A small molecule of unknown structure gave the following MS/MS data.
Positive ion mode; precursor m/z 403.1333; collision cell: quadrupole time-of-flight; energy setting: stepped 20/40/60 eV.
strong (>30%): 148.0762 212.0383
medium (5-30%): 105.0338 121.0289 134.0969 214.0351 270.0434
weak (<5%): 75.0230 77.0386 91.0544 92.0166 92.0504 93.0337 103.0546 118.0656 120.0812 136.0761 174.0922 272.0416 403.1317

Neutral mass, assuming [M+H]+: 403.1333 - 1.0073 = 402.1260 Da.
Accurate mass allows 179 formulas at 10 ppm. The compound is C20H22N2O5S (+2.7 ppm, 11 rings plus double bonds).
Diagnostic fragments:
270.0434 C11H12NO5S+, loss of C9H11N
212.0383 C9H10NO3S+, loss of C11H13NO2
148.0762 C9H10NO+, loss of C11H13NO4S
134.0969 C9H12N+, loss of C11H11NO5S
121.0289 C7H5O2+, loss of C13H18N2O3S
120.0812 C8H10N+, loss of C12H13NO5S
105.0338 C7H5O+, loss of C13H18N2O4S; benzoyl
93.0337 C6H5O+, loss of C14H18N2O4S
77.0386 C6H5+, loss of C14H18N2O5S; phenyl
Fragment-to-structure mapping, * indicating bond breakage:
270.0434 *C(=O)COC(=O)c1ccc(S(=O)(=O)NCC)cc1
212.0383 *C(=O)c1ccc(S(=O)(=O)NCC)cc1
134.0969 *N1CCCc2ccccc21
121.0289 *OC(=O)c1ccc(*)cc1
Formula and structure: C20H22N2O5S; CCNS(=O)(=O)c1ccc(C(=O)OCC(=O)N2CCCc3ccccc32)cc1
